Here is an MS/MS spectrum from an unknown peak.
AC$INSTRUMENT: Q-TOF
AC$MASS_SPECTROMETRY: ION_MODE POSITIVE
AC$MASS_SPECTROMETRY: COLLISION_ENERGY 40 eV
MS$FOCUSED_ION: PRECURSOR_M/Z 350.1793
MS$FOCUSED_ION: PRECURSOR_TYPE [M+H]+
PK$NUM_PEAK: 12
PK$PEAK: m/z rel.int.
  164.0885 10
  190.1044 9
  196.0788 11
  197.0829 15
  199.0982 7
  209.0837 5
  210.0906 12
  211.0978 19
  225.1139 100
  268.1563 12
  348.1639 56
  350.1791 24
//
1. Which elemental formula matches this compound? C17H21F2N5O
2. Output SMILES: FC(F)COCCN1CCC(c2nccc(-c3cncnc3)n2)CC1
